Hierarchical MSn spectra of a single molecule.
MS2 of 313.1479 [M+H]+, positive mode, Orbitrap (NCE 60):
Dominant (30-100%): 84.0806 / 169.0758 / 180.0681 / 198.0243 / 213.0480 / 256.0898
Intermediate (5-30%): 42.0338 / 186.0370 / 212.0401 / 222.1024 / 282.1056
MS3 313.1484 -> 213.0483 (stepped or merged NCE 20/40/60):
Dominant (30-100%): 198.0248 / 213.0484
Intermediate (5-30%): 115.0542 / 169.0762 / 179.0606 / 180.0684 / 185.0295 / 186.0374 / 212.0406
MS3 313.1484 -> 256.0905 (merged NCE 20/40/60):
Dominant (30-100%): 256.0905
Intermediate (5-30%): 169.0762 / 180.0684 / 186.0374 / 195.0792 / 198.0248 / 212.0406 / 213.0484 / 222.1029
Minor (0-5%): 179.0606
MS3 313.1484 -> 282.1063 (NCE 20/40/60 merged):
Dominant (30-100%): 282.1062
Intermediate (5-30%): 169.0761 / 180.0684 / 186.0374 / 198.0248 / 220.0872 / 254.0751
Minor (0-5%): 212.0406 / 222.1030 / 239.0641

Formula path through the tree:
C17H21N4S+ -(C5H12N2)-> C12H9N2S+
C17H21N4S+ -(C3H7N)-> C14H14N3S+
C17H21N4S+ -(CH5N)-> C16H16N3S+
FORMULA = C17H20N4S
NAME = olanzapine
SMILES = Cc1cc2c(s1)Nc1ccccc1N=C2N1CCN(C)CC1
